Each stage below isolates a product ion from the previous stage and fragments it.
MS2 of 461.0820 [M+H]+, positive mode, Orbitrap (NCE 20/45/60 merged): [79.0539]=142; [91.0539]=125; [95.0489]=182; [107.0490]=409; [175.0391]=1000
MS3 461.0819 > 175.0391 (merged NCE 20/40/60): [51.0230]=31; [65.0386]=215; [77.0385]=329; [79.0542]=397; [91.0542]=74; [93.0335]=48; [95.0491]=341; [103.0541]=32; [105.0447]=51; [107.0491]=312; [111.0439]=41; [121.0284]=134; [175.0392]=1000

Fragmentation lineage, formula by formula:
C21H15F6O5+ -(C11H8F6O2)-> C10H7O3+
Give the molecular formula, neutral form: C21H14F6O5
Any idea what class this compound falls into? Coumarins and derivatives / Hydroxycoumarins
Putative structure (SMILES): CC(OC(=O)c1ccc(Cc2c(O)c3ccccc3oc2=O)cc1)(C(F)(F)F)C(F)(F)F
Structure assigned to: Tecarfarin
